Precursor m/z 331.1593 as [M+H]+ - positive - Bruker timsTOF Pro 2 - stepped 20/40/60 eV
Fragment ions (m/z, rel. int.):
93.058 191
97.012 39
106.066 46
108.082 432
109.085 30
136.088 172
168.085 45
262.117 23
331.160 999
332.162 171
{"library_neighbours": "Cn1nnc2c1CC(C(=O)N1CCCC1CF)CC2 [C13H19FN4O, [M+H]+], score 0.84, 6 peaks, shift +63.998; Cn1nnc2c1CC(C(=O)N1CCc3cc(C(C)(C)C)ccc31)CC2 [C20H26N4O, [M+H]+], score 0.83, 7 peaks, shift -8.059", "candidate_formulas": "C18H28Cl2O (+0.9 ppm), C17H28ClO2P (+1.5 ppm), C17H22N4OS (+1.8 ppm), C11H22ClF3N6 (-8.0 ppm), C10H23FN4O7 (-9.2 ppm); 46 CHNOPSFCl formulas within 10 ppm", "formula": "C17H22N4OS", "name": "1-methyl-6-[4-(thiophen-3-yl)piperidine-1-carbonyl]-4,5,6,7-tetrahydro-1H-1,2,3-benzotriazole", "smiles": "Cn1nnc2c1CC(C(=O)N1CCC(c3ccsc3)CC1)CC2"}
